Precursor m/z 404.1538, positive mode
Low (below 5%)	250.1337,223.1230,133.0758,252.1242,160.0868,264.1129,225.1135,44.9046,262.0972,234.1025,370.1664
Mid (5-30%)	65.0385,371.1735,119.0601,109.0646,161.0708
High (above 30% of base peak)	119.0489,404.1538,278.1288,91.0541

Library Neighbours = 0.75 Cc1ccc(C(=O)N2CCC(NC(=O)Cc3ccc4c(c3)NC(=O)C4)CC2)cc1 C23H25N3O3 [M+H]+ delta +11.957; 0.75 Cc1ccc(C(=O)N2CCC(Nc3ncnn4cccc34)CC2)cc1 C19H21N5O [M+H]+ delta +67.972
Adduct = [M+H]+
Candidate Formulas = C22H21N5OS (-0.4 ppm), C12H27FN5O5PS (+2.7 ppm), C16H24Cl2FN7 (+2.7 ppm), C13H22ClN9O4 (-4.5 ppm); 63 CHNOPSFCl formulas within 5 ppm
Formula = C22H21N5OS
Smiles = Cc1ccc(C(=O)Nc2ccc3c(c2)nc(CSc2nccc(C)n2)n3C)cc1
Instrument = Orbitrap ID-X, MSn scans merged into one pseudo-MS2
Collision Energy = NCE 20/40/45/60 merged
